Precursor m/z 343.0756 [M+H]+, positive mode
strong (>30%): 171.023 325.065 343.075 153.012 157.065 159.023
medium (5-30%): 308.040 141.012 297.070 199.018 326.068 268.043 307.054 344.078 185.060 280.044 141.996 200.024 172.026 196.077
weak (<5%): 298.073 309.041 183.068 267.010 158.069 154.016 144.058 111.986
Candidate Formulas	C9H18F3O8P (-2.4 ppm), C17H14N2O4S (+2.6 ppm), C9H16ClF5N4S (-6.2 ppm); 112 CHNOPSFCl formulas within 10 ppm
Formula	C17H14N2O4S
Fragments	325.065 C17H13N2O3S+, 308.040 C17H10NO3S+, 157.065 C11H9O+, 153.012 C6H5N2OS+, 141.012 C5H5N2OS+
Name	2-{[2-(naphthalen-1-yloxy)acetamido]methyl}-1,3-thiazole-4-carboxylic acid
Smiles	O=C(COc1cccc2ccccc12)NCc1nc(C(=O)O)cs1
Instrument	Bruker timsTOF Pro 2
Collision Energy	20 eV
Ccs	176.4
